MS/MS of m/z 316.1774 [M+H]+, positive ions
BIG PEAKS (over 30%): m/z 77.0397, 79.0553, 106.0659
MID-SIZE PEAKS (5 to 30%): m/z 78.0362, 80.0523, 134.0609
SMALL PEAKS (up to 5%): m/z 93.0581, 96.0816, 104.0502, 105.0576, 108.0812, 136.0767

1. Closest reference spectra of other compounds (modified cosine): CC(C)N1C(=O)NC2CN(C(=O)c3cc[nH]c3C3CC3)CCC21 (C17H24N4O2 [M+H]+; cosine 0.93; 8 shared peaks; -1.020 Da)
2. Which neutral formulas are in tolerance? C10H27Cl2N7 (-1.2 ppm), C16H21N5O2 (+1.9 ppm), C11H22ClN9 (+4.6 ppm); 24 CHNOPSFCl formulas within 10 ppm
3. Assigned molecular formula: C16H21N5O2
4. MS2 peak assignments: 134.0609 C8H8NO+, 106.0659 C7H8N+, 93.0581 C6H7N+, 79.0553 C6H7+, 77.0397 C6H5+
5. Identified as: 1-(5-ethylpyridine-3-carbonyl)-3-[(1H-1,2,3-triazol-1-yl)methyl]piperidin-3-ol
6. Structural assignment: CCc1cncc(C(=O)N2CCCC(O)(Cn3ccnn3)C2)c1
7. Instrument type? Bruker timsTOF Pro 2
8. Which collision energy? 60 eV
9. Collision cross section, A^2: 170.4
